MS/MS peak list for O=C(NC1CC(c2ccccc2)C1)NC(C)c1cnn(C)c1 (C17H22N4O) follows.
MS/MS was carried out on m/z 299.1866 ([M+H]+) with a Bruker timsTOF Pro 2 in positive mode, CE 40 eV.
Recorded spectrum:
# strong
109.077 [C6H9N2+]
# medium
83.061 [C4H7N2+]	152.083 [C7H10N3O+]
# weak
70.030 [C3H4NO+]	82.066 [C5H8N+]	91.055 [C7H7+]	131.086 [C10H11+]
CCS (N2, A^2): 186.8
